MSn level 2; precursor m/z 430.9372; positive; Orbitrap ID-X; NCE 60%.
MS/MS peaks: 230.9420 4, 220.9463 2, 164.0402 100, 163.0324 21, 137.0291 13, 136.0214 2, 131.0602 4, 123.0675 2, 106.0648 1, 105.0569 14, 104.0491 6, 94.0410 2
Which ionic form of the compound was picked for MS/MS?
[M+H]+
Anyone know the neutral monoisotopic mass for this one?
429.9307
Ion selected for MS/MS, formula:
C14H12IN2O2S2+
Neutral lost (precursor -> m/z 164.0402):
C6H4IO2S
Which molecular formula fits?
C14H11IN2O2S2
Total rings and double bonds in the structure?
10
Deduced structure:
Cc1cccc2sc(NS(=O)(=O)c3ccc(I)cc3)nc12
